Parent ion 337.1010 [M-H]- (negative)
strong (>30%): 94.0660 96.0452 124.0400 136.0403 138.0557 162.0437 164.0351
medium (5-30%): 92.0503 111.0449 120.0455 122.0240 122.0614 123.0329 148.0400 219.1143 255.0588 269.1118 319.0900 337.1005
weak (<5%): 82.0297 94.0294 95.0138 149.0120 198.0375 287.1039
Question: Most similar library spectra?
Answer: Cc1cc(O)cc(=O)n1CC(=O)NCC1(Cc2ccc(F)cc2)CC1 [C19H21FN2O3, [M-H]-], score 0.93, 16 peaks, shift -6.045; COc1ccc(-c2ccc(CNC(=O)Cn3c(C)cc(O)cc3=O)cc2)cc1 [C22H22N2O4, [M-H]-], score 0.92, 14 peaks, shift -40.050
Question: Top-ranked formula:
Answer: C16H16F2N2O4
Question: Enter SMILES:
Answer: Cc1cc(O)cc(=O)n1CC(=O)NCc1cccc(OC(F)F)c1
Question: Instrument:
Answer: Bruker timsTOF Pro 2
Question: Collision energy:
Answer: 40 eV
Question: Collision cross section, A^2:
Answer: 168.2
